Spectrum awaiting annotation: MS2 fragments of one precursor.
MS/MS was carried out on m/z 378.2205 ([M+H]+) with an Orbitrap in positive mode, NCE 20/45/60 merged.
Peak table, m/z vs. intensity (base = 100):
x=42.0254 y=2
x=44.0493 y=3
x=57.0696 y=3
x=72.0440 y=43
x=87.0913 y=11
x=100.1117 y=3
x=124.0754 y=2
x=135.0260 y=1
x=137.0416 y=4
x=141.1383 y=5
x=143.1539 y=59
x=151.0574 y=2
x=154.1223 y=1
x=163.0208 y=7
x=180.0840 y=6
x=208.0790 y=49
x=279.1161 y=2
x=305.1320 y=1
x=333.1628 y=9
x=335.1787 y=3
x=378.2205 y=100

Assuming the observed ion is [M+H]+, M is 378.2205 - 1.0073 = 377.2132 Da.
Accurate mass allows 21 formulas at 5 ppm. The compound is C20H31N3O2S (-1.3 ppm, 7 rings plus double bonds).
Breaking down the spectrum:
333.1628 C18H25N2O2S+, loss of dimethylamine or ethylamine (C2H7N)
208.0790 C11H14NOS+, loss of C9H18N2O
143.1539 C8H19N2+, loss of C12H13NO2S
87.0913 C4H11N2+, loss of C16H21NO2S
72.0440 C3H6NO+, loss of C17H26N2OS
Explained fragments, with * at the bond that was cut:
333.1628 *C(=O)c1cc2c(s1)CCC(C(=O)N1CCN(CC(C)C)CC1)C2
208.0790 *C1CCc2sc(C(=O)N(C)C)cc2C1
143.1539 *N1CCN(CC(C)C)CC1
87.0913 *N1CCN(*)CC1
Structure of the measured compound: N,N-DIMETHYL-5-[4-(2-METHYLPROPYL)PIPERAZINE-1-CARBONYL]-4,5,6,7-TETRAHYDRO-1-BENZOTHIOPHENE-2-CARBOXAMIDE, C20H31N3O2S, CC(C)CN1CCN(C(=O)C2CCc3sc(C(=O)N(C)C)cc3C2)CC1.
